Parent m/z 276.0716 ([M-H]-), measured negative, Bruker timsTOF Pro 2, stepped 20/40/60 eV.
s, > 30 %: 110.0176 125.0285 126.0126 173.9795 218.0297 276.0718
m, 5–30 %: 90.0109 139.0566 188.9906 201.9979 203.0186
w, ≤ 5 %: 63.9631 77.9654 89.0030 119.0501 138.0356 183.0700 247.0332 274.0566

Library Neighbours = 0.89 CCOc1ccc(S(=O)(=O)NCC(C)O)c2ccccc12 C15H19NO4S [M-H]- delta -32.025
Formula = C11H16FNO4S
Fragments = 218.0297 C8H9FNO3S-; 173.9795 C6H3FO3S-; 110.0176 C6H3FO-
Rdbe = 4
Smiles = CCOc1cc(S(=O)(=O)NCC(C)O)ccc1F
